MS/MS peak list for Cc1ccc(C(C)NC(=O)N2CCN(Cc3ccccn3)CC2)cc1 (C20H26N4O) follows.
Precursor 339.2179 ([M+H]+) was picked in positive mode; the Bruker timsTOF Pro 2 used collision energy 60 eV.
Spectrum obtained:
mz,intensity
119.086,999
99.092,910
92.050,679
91.055,600
135.092,508
117.071,459
178.135,358
84.069,254
103.055,179
104.062,162
121.076,135
134.085,132
